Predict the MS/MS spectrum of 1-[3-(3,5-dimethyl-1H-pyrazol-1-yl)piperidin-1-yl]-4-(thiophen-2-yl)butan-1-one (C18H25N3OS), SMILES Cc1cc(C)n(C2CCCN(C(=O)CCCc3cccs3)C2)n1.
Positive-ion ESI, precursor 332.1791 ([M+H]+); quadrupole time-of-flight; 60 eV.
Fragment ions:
153.037 4 C8H9OS+
135.027 8 C8H7S+
125.042 6 C7H9S+
111.027 8 C6H7S+
97.076 4 C5H9N2+
97.011 46 C5H5S+
91.054 7
84.081 100 C5H10N+
67.054 2 C5H7+
Collision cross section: 175.3
